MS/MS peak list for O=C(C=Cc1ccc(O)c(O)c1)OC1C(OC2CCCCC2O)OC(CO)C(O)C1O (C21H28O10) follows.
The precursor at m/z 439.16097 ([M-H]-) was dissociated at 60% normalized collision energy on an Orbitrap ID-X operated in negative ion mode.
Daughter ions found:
59.01349 <3%> C2H3O2-; 71.01351 <3%> C3H3O2-
101.02418 <2%> C4H5O3-; 133.02939 <44%> C8H5O2-
134.03722 <2%> C8H6O2-; 135.04507 <13%> C8H7O2-
161.02431 <100%> C9H5O3-
